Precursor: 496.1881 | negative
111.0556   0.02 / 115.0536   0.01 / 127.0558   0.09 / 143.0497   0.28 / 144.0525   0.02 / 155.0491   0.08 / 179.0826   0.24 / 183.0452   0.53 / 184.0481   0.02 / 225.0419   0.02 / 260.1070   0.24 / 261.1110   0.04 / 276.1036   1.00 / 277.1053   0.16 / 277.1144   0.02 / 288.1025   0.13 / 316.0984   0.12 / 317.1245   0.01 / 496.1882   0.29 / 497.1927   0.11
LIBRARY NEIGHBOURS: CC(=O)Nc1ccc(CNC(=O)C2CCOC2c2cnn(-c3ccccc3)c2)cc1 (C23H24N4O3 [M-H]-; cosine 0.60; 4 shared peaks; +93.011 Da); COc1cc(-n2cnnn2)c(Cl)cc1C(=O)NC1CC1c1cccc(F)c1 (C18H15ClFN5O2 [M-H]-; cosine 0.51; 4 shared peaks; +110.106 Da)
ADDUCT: [M-H]-
FORMULA: C29H27N3O5
SMILES: O=C(NCc1ccccc1)c1cc2ccccc2cc1OCC(=O)N1CCN(C(=O)c2ccco2)CC1
NAME: N-benzyl-3-{2-[4-(furan-2-carbonyl)piperazin-1-yl]-2-oxoethoxy}naphthalene-2-carboxamide
INSTRUMENT: Bruker timsTOF Pro 2
COLLISION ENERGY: stepped 20/40/60 eV
CCS: 222.2
